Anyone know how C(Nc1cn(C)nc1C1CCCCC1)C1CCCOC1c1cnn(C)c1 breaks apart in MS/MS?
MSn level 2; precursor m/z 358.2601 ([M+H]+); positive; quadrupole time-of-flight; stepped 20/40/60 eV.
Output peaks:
83.061	5
94.066	8
95.061	25
108.081	9
109.077	5
119.061	6
120.068	6
135.092	64
161.108	14
179.118	59
192.150	17
358.261	100
CCS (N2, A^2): 198.5
